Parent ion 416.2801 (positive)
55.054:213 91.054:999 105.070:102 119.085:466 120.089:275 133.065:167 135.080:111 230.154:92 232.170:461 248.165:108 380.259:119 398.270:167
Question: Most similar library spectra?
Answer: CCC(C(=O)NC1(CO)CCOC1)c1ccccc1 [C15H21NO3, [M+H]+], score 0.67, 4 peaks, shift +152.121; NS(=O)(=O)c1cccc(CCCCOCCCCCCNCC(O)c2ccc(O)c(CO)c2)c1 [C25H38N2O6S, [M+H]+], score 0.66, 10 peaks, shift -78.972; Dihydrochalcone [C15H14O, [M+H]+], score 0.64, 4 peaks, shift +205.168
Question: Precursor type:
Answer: [M+H]+
Question: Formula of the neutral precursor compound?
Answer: C25H37NO4
Question: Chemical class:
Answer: Benzenoids > Benzene and substituted derivatives > Benzyl alcohols
Question: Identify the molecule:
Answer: salmeterol
Question: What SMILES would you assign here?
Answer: OCc1cc(C(O)CNCCCCCCOCCCCc2ccccc2)ccc1O
Question: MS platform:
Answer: Orbitrap ID-X
Question: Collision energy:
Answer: NCE 20/30/60 merged
